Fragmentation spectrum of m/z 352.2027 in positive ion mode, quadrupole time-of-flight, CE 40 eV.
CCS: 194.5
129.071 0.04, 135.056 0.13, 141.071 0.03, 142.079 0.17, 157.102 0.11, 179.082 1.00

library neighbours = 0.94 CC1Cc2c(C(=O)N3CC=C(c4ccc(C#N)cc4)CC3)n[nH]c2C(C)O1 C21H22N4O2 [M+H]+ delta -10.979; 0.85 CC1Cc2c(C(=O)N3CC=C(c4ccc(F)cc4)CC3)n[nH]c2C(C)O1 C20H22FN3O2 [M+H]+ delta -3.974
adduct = [M+H]+
candidate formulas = C15H31Cl2N5 (-0.6 ppm), C21H25N3O2 (+2.1 ppm), C17H31ClFNO3 (-6.3 ppm); 32 CHNOPSFCl formulas within 10 ppm
formula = C21H25N3O2
smiles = Cc1cccc(C2=CCN(C(=O)c3n[nH]c4c3CC(C)OC4C)CC2)c1
